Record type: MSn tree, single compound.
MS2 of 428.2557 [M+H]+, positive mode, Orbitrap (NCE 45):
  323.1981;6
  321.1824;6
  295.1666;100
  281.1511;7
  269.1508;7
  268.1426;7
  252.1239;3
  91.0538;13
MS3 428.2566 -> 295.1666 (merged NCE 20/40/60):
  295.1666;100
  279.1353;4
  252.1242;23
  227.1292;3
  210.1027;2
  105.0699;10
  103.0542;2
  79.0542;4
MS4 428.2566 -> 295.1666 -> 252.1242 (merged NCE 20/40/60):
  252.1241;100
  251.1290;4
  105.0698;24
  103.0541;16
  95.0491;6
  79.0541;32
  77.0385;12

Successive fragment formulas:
C25H30N7+ -(C9H11N)-> C16H19N6+ -(C2H5N)-> C14H14N5+
Chemical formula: C25H29N7. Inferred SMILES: Cc1ccc(Nc2nc(N3CCN(Cc4ccccc4)CC3)nc3c2cnn3C)cc1C.
